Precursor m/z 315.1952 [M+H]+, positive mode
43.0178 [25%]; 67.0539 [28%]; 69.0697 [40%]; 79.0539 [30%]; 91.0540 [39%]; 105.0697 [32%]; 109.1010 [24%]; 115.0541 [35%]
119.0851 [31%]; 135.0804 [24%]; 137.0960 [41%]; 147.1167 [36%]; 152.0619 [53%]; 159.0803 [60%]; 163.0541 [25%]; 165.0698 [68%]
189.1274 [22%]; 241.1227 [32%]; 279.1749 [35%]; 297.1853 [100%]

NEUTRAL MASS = 314.1882
CANDIDATE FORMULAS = C20H26O3 (-0.9 ppm), C12H28ClFN4O2 (-1.8 ppm), C13H26N6OS (-3.0 ppm), C17H27FO4 (-4.5 ppm); 12 CHNOPSFCl formulas within 5 ppm
FORMULA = C20H26O3
PRECURSOR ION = C20H27O3+
FRAGMENTS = 297.1853 C20H25O2+; 279.1749 C20H23O+; 159.0803 C11H11O+; 152.0619 C12H8+; 147.1167 C11H15+; 137.0960 C9H13O+; 91.0540 C7H7+; 69.0697 C5H9+
RDBE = 8
SMILES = CC(C=CC1=C(C)C(=O)CCC1(C)C)=CC=CC(C)=CC(=O)O
NAME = 4-Oxoretinoic acid
INSTRUMENT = Orbitrap ID-X, MSn scans merged into one pseudo-MS2
COLLISION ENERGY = stepped or merged NCE 20/30/40/60
